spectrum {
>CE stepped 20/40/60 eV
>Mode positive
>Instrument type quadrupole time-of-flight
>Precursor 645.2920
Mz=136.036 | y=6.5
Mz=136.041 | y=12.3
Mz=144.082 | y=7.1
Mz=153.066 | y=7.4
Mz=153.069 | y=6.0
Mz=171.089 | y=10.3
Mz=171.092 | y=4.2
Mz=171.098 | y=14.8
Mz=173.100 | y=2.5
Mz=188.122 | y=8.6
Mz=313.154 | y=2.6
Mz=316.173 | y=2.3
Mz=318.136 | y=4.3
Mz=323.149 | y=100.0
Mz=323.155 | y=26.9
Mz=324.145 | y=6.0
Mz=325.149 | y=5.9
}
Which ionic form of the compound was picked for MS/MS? [2M+H]+. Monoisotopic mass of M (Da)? 322.1430. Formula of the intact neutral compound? C18H18N4O2. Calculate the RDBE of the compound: 12. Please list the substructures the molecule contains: amide; benzene ring; pyridine; imidazole. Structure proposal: Cc1ccc(C(=O)NC(C)c2cccc(-n3ccnc3)c2)c(=O)[nH]1.
